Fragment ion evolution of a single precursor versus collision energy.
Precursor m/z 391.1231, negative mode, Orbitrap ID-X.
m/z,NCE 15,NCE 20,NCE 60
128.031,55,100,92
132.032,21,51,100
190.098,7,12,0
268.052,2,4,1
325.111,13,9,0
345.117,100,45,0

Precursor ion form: [M+HCOO]-
So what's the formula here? C17H16F2N4O2
In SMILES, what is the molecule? CN(C)Cc1noc2ccc(NC(=O)Nc3c(F)cccc3F)cc12
